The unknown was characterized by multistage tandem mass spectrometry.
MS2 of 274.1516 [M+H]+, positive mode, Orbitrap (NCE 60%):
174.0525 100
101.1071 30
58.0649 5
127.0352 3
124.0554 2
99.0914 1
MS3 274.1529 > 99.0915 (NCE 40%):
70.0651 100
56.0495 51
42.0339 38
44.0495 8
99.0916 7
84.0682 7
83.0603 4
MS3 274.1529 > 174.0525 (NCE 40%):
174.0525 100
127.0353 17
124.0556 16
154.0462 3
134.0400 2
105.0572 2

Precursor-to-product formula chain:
C13H19F3N3+ -(C8H8F3N)-> C5H11N2+
C13H19F3N3+ -(C5H12N2)-> C8H7F3N+
- Assigned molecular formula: C13H18F3N3
- SMILES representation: CN1CCN(Cc2ccc(N)cc2C(F)(F)F)CC1
